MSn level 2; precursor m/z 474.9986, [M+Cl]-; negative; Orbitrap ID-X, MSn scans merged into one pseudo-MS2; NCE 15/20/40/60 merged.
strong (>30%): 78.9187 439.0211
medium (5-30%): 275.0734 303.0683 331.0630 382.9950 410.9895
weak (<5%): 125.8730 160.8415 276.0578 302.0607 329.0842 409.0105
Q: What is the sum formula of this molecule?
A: C20H14BrFN4O2
Q: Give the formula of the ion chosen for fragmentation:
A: C20H14BrClFN4O2-
Q: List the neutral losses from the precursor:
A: ClH (hydrogen chloride) to 439.0211
Q: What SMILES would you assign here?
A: Fc1ccc(-c2nc3cnc(Br)cn3c2Nc2ccc3c(c2)OCCO3)cc1
